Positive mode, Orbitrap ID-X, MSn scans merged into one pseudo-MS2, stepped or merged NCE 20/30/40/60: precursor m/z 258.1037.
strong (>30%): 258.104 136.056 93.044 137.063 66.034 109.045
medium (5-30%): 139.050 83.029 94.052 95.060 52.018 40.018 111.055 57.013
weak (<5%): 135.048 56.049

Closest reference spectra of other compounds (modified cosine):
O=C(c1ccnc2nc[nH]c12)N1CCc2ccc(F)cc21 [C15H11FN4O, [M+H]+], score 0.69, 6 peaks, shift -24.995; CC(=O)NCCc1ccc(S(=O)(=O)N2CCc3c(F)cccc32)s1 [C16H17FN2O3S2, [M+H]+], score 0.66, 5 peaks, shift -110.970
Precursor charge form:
[M+H]+
Write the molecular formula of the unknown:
C14H12FN3O
Resolved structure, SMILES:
n1cnc(C(=O)N2CCc3cc(F)ccc32)cc1C
